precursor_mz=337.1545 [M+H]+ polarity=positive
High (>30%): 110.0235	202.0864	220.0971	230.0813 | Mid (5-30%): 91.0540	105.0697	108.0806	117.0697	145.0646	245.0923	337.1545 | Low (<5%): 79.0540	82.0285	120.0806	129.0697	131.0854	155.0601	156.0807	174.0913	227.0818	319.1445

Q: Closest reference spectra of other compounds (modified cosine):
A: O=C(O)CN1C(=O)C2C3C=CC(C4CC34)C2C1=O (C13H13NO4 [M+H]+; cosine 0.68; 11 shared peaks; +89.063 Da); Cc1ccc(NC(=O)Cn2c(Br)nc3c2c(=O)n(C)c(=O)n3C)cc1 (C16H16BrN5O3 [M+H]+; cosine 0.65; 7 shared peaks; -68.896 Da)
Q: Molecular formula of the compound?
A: C20H20N2O3
Q: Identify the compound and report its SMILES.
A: C(=O)(CN1C(=O)C2C3C=CC(C4CC34)C2C1=O)Nc1cccc(C)c1
Q: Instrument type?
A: Orbitrap ID-X
Q: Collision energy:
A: NCE 20/30/60 merged
